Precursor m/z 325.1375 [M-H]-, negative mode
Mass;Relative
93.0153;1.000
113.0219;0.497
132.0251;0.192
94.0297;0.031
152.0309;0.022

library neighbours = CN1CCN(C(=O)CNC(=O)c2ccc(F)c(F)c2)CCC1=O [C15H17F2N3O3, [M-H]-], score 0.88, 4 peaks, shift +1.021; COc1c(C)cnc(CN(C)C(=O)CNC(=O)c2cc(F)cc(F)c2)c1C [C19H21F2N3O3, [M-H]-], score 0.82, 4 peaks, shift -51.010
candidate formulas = C16H20F2N2O3 (+1.8 ppm), C14H22F4N2S (+2.4 ppm), C12H19FN8S (+3.2 ppm), C16H23FN2O2S (-5.1 ppm), C9H23N6O5P (-6.1 ppm); 42 CHNOPSFCl formulas within 10 ppm
formula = C16H20F2N2O3
fragments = 132.0251 C8H3FN-, 113.0219 C6H3F2-, 94.0297 C5H4NO-
smiles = COCC1CCCN(C(=O)CNC(=O)c2cc(F)cc(F)c2)C1
instrument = Bruker timsTOF Pro 2
collision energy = 60 eV
ccs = 172.2
